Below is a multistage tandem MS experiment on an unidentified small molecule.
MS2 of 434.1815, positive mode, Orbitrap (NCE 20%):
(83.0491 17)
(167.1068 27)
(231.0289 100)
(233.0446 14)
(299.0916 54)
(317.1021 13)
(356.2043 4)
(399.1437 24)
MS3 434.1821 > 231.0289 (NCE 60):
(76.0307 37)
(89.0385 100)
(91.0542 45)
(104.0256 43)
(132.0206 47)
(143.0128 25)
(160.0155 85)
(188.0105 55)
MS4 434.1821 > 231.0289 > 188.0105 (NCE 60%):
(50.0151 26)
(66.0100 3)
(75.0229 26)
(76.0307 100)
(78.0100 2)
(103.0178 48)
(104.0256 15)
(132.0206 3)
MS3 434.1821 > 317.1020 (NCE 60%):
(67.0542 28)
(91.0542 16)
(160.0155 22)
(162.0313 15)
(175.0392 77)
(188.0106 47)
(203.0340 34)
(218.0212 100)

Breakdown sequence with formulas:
C22H28NO8+ -(C10H21NO3)-> C12H7O5+ -(C2H3O)-> C10H4O4+
C22H28NO8+ -(C5H11NO2)-> C17H17O6+
Adduct: [M+NH4]+
Formula: C22H24O8
Smiles: CC=C(C)C(=O)OC(COc1c2occc2c(OC)c2ccc(=O)oc12)C(C)(C)O
